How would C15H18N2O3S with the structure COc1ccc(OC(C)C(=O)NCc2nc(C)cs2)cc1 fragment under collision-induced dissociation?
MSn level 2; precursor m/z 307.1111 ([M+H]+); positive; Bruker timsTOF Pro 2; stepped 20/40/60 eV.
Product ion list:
strong (>30%): 100.0219 [C4H6NS+] 112.0219 [C5H6NS+] 127.0330 [C5H7N2S+] 151.0761 [C9H11O2+] 184.0672 [C8H12N2OS+] 307.1118 [C15H19N2O3S+]
medium (5-30%): 77.0387 [C6H5+] 129.0451
Ion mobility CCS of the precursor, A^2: 173.5
